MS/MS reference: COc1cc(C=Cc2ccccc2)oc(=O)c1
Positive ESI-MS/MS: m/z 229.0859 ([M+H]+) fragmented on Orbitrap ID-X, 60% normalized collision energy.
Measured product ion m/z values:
Strong at m/z 68.9967	103.0538 [C8H7+]	115.0538	131.0487	141.0695	152.0616 [C12H8+].
Medium at m/z 91.0538 [C7H7+]	95.0487 [C6H7O+]	128.0617	129.0694	140.0617	145.0644	153.0695 [C12H9+]	168.0566 [C12H8O+]	169.0645 [C12H9O+].
